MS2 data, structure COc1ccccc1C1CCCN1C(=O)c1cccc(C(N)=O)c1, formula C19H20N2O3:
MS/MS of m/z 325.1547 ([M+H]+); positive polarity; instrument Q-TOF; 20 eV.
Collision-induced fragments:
strong (>30%): 217.0979 [C12H13N2O2+] 161.0969 [C11H13O+] 148.0405 [C8H6NO2+]
medium (5-30%): 325.1562 [C19H21N2O3+]
weak (<5%): 308.1307 [C19H18NO3+] 177.0667 [C9H9N2O2+] 165.0664 [C8H9N2O2+]
